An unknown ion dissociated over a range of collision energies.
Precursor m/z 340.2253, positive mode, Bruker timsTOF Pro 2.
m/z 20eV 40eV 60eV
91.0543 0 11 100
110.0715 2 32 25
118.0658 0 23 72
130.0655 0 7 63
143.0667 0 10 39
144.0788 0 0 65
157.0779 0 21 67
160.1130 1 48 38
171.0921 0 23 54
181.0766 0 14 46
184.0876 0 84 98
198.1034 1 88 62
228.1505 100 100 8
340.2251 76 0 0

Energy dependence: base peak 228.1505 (C14H18N3+) at low CE -> 91.0543 (C7H7+) at high CE.
{"adduct": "[M+H]+", "fragments": "228.1505 C14H18N3+, 198.1034 C12H12N3+, 184.0876 C11H10N3+, 181.0766 C12H9N2+, 171.0921 C11H11N2+, 157.0779 C10H9N2+, 110.0715 C5H8N3+, 91.0543 C7H7+", "formula": "C18H25N7", "smiles": "CCCc1c(NCc2nnnn2C(C)C)cnn1-c1ccccc1C"}
